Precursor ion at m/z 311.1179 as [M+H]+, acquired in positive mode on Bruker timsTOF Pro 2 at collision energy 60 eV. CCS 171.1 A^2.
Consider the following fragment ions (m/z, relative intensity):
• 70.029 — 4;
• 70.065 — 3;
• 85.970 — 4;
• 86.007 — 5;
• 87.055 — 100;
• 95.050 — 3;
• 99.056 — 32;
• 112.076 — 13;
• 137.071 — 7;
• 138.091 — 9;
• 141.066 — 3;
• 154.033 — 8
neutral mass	310.1100
precursor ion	C13H19N4O3S+
fragments	154.033 C7H8NOS+; 137.071 C7H9N2O+; 99.056 C4H7N2O+; 87.055 C3H7N2O+; 86.007 C3H4NS+
formula	C13H18N4O3S
rdbe	7
groups	amide, imide, urea, thioether, pyrimidine
smiles	CCCc1cc(O)nc(SC(C)C(=O)N2CCNC2=O)n1
name	1-{2-[(4-hydroxy-6-propylpyrimidin-2-yl)sulfanyl]propanoyl}imidazolidin-2-one
